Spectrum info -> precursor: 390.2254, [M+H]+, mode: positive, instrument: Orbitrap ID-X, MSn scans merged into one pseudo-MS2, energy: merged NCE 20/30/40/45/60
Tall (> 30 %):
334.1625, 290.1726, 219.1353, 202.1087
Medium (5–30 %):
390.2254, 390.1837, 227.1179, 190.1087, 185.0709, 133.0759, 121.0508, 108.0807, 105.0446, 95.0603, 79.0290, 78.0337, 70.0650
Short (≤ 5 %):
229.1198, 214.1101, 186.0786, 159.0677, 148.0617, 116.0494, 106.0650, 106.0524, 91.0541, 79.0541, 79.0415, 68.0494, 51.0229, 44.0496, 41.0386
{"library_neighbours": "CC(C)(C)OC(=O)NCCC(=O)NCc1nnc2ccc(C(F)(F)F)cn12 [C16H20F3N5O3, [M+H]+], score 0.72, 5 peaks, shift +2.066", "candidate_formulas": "C18H27N7O3 (+1.5 ppm), C18H35N3O2S2 (+2.7 ppm), C23H29F2NO2 (+3.8 ppm); 24 CHNOPSFCl formulas within 5 ppm", "formula": "C18H27N7O3", "diagnostic_ions": "70.0650 = pyrrolinium (proline/pyrrolidine immonium)", "smiles": "CC(NC(=O)OC(C)(C)C)C(=O)NCc1nnc2ccc(N3CCCC3)nn12"}
